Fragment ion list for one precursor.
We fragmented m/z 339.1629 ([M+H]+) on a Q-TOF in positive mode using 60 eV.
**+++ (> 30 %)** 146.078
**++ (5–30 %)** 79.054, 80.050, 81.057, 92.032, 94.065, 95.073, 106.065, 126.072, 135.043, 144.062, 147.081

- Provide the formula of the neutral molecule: C16H20F2N4O2
- Which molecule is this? 3-(5-{[1-(2,2-difluoroethyl)piperidin-4-yl]methyl}-1,2,4-oxadiazol-3-yl)-2-methoxypyridine
- Annotated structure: COc1ncccc1-c1noc(CC2CCN(CC(F)F)CC2)n1
